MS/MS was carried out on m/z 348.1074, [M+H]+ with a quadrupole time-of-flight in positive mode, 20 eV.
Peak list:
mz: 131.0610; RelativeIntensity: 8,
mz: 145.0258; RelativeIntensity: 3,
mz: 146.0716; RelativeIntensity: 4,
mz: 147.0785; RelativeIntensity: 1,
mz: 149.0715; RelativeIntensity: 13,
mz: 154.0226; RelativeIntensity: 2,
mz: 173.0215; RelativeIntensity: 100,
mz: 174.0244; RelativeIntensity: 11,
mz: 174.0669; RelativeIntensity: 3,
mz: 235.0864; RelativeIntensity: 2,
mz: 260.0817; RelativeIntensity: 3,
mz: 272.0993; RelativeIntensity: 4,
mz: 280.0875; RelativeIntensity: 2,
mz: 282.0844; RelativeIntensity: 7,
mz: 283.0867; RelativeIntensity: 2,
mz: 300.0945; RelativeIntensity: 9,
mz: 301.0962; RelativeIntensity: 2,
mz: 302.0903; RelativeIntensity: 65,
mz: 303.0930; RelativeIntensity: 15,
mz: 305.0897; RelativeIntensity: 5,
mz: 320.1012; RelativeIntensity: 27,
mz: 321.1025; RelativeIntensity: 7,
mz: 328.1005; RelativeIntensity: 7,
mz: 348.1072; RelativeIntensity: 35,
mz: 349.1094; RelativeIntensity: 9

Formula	C16H12F3N5O
Smiles	Cc1ccc(-n2cnnn2)cc1NC(=O)c1ccc(C(F)(F)F)cc1
